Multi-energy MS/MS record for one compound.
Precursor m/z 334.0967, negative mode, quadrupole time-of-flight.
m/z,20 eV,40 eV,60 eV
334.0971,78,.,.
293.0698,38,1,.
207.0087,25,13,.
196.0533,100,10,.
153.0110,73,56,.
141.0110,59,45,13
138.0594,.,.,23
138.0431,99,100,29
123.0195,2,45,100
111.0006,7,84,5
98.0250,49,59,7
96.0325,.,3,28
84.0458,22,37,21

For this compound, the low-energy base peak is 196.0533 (C10H11ClNO-) and the high-energy base peak is 123.0195 (C5H3N2O2-).
Which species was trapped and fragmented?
[M-H]-
Propose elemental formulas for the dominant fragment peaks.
293.0698 C14H14ClN2O3-; 196.0533 C10H11ClNO-; 153.0110 C8H6ClO-; 141.0110 C7H6ClO-; 123.0195 C5H3N2O2-; 111.0006 C6H4Cl-; 98.0250 C4H4NO2-; 84.0458 C4H6NO-
From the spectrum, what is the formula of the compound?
C16H18ClN3O3
Proposed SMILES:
Cc1noc(C)c1NC(=O)N1CCOC(c2ccccc2Cl)C1
